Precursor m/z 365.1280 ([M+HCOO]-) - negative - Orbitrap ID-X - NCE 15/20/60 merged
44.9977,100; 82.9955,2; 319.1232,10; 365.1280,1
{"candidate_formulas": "C10H20F4N4OS (+1.3 ppm), C14H22ClFN2O3 (-1.6 ppm), C15H20N4O2S (-2.8 ppm), C15H17FN4O3 (+4.1 ppm); 26 CHNOPSFCl formulas within 5 ppm", "formula": "C15H20N4O2S", "precursor_ion": "C16H21N4O4S-", "fragments": "319.1232 C15H19N4O2S-", "neutral_losses": "CH2O2 (formic acid from the adduct) to 319.1232", "smiles": "N(C(=O)NCc1cccs1)c1cnn(CC2CCCCO2)c1"}
